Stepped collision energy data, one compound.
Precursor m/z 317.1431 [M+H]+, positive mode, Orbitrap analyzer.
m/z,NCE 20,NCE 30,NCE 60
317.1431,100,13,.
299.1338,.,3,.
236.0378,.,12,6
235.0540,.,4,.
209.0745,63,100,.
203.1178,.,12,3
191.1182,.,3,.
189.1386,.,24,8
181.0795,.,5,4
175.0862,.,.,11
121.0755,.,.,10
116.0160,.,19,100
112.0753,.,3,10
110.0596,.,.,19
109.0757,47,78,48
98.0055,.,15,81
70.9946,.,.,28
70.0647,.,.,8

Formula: C16H20N4OS
Smiles: Cc1cccc(NC(=O)C2CCCN(Cc3cscn3)C2)n1
